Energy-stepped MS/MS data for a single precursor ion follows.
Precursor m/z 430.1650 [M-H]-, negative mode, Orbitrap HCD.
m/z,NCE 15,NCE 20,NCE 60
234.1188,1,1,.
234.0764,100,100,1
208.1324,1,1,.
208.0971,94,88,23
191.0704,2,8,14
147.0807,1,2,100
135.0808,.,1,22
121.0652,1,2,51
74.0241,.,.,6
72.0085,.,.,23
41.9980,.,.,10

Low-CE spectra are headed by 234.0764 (C12H12NO4-); high-CE spectra are headed by 147.0807 (C10H11O-).
Formula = C26H25NO5
Class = Organic acids and derivatives / Carboxylic acids and derivatives
Name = Fmoc-D-2,6-Dimethyltyrosine
Smiles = Cc1cc(O)cc(C)c1CC(NC(=O)OCC1c2ccccc2-c2ccccc21)C(=O)O
